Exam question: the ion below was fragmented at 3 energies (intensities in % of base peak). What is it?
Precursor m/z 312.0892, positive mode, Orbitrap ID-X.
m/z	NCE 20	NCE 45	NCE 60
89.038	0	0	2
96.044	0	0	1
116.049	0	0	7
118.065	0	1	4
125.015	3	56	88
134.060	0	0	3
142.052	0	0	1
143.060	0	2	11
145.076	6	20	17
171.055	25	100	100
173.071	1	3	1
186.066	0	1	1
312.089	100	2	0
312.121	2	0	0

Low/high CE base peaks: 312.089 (C17H15ClN3O+) / 171.055 (C10H7N2O+).
Q: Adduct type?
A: [M+H]+
Q: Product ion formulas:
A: 171.055 C10H7N2O+; 145.076 C9H9N2+; 143.060 C9H7N2+; 125.015 C7H6Cl+
Q: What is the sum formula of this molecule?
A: C17H14ClN3O
Q: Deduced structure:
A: O=C(NCc1cccc(Cl)c1)c1cccn1-c1cccnc1
Q: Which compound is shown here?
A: N-[(3-CHLOROPHENYL)METHYL]-1-(PYRIDIN-3-YL)-1H-PYRROLE-2-CARBOXAMIDE
